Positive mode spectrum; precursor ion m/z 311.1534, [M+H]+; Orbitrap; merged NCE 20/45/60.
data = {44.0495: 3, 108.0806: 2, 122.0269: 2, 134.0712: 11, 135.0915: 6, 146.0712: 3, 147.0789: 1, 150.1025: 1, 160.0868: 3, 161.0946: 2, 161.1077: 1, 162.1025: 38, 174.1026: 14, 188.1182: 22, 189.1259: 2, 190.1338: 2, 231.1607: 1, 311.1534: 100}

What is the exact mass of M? 310.1463. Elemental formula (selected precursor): C14H23N4O2S+. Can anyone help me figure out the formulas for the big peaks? 188.1182 C11H14N3+; 174.1026 C10H12N3+; 162.1025 C9H12N3+; 160.0868 C9H10N3+; 135.0915 C8H11N2+; 134.0712 C7H8N3+. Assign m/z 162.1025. C9H12N3+. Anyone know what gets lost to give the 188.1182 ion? C3H9NO2S. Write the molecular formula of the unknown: C14H22N4O2S. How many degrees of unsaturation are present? 6. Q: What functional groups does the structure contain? aniline nitrogen; sulfonamide; pyrimidine. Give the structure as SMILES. CN(CC1CN(c2ncnc3c2CCCC3)C1)S(C)(=O)=O.
